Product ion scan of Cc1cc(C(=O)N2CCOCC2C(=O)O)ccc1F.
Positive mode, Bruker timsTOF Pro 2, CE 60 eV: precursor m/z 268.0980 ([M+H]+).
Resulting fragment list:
```
[83.030, 454]
[89.039, 46]
[109.045, 999]
[137.040, 108]
```
